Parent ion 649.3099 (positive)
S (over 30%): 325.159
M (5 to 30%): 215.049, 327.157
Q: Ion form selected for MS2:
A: [2M+H]+
Q: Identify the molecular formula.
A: C16H24N2O3S
Q: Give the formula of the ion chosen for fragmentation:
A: C32H49N4O6S2+
Q: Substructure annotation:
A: amide, sulfonamide, benzene ring
Q: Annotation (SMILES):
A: Cc1ccc(S(N)(=O)=O)c(C(=O)NC2CCC(C)(C)CC2)c1
Q: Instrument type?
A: Bruker timsTOF Pro 2
Q: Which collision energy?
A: 40 eV
Q: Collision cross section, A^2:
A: 259.4
